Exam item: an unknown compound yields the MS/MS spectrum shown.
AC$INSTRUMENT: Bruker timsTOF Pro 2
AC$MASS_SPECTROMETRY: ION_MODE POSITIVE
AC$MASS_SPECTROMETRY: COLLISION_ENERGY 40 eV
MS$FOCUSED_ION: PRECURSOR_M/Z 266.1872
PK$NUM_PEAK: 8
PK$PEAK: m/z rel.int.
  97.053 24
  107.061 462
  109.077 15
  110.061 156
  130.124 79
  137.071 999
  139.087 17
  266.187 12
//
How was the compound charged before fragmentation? [M+H]+
What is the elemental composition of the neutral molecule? C14H23N3O2
Inferred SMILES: CN(CCC1CCCO1)Cc1n[nH]c2c1COCC2
